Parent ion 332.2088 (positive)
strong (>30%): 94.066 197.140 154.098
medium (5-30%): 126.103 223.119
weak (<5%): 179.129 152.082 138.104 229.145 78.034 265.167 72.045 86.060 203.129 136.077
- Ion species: [M+H]+
- Possible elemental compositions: C17H25N5O2 (+2.1 ppm), C15H30N3O3P (-2.9 ppm), C16H29NO6 (+6.1 ppm); 16 CHNOPSFCl formulas within 10 ppm
- What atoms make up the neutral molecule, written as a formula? C17H25N5O2
- Which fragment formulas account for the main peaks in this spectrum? 223.119 C10H15N4O2+, 197.140 C9H17N4O+, 154.098 C7H12N3O+, 126.103 C6H12N3+, 94.066 C6H8N+
- Which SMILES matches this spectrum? CCCc1n[nH]c(C2CN(C(=O)CC(C)n3cccc3)CCO2)n1
- Substance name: 1-[2-(3-propyl-1H-1,2,4-triazol-5-yl)morpholin-4-yl]-3-(1H-pyrrol-1-yl)butan-1-one
- Instrument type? Bruker timsTOF Pro 2
- Collision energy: 40 eV
- Collision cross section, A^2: 173.5
